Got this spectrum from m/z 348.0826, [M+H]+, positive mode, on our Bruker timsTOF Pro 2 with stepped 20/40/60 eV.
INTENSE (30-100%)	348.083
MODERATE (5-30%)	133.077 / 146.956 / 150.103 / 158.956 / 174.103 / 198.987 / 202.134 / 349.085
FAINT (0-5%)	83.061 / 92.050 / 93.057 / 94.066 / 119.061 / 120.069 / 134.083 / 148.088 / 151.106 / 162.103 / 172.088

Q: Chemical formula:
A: C15H18BrN5
Q: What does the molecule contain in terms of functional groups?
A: aniline nitrogen, pyrazole, pyrimidine, aryl bromide
Q: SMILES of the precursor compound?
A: Cc1cc(NCC2(n3cc(Br)cn3)CC2)nc(C2CC2)n1
